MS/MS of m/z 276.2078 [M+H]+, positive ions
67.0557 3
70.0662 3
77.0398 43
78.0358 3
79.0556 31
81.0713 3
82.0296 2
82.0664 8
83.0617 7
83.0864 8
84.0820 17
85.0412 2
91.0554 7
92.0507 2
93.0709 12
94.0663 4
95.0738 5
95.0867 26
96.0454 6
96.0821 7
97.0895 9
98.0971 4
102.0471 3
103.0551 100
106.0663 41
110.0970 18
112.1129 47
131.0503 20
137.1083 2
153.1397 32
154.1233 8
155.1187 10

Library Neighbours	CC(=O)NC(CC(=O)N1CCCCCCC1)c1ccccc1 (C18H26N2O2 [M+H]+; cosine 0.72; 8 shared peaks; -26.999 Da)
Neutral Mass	275.1998
Formula	C16H25N3O
Precursor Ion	C16H26N3O+
Fragments	153.1397 C9H17N2+, 131.0503 C9H7O+, 112.1129 C7H14N+, 106.0663 C7H8N+, 103.0551 C8H7+, 95.0867 C7H11+, 79.0556 C6H7+, 77.0398 C6H5+
Diagnostic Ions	84.0820 = tetrahydropyridinium (piperidine type), 77.0398 = phenyl
Groups	amide, primary amine, benzene ring, piperidine
Smiles	CC1CCCN(C(=O)CC(N)c2ccccc2)C1CN
Instrument	Bruker timsTOF Pro 2
Collision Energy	60 eV
Ccs	166.3
